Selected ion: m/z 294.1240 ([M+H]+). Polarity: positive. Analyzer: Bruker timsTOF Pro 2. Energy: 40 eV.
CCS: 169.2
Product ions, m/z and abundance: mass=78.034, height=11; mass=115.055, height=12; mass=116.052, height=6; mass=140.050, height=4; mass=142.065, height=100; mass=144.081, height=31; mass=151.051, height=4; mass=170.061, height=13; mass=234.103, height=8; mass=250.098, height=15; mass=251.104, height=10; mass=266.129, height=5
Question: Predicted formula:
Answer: C17H15N3O2
Question: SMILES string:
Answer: COc1cccnc1NC(=O)c1cc(C)nc2ccccc12
